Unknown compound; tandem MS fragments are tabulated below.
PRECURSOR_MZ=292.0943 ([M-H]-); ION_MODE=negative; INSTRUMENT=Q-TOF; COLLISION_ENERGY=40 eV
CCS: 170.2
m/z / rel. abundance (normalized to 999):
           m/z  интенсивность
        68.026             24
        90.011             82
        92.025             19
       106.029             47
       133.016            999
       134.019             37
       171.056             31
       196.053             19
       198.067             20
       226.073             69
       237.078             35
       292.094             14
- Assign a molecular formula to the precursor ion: C14H10N7O-
- Going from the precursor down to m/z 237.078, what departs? CHN3
- So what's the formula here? C14H11N7O
- Substructures: aniline nitrogen, nitrile, benzene ring, pyrazole
- Structure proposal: N#Cc1cnn(C(=O)c2ccc(Cn3cncn3)cc2)c1N
